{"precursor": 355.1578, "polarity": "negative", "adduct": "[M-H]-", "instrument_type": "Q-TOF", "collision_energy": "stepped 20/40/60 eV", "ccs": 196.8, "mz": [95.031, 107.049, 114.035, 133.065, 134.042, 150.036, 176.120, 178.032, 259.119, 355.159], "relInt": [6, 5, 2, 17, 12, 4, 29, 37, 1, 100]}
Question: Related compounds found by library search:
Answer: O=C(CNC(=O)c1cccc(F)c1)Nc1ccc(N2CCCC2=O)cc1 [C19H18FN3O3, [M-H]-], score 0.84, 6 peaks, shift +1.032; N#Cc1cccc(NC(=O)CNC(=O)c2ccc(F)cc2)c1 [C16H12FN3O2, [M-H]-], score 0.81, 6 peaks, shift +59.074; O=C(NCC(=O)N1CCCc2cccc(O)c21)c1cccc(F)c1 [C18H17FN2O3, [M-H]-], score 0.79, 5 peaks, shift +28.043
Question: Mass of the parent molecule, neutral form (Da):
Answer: 356.1649
Question: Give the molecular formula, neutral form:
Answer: C19H21FN4O2
Question: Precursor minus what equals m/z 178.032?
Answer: C10H15N3
Question: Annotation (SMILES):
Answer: c1cc(C(=O)NCC(=O)Nc2ccc(N3CCCCC3)nc2)ccc1F
